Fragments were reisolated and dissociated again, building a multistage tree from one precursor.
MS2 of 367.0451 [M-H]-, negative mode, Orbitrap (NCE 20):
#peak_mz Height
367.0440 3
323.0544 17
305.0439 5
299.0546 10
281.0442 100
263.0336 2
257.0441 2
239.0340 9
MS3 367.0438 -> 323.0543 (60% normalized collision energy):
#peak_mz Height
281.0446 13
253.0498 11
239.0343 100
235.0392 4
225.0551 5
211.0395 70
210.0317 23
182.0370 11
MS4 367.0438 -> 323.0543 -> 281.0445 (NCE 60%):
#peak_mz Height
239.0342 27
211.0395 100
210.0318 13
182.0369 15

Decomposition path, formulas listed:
C19H11O8- -(CO2)-> C18H11O6- -(C2H2O)-> C16H9O5-
FORMULA	C19H12O8
NAME	Diacerein
SMILES	CC(=O)Oc1cccc2c1C(=O)c1c(OC(C)=O)cc(C(=O)O)cc1C2=O
